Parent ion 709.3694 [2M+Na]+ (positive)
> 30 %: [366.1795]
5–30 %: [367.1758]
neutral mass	343.1896
formula	C19H25N3O3
precursor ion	C38H50N6NaO6+
instrument	Bruker timsTOF Pro 2
collision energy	40 eV
ccs	270.3
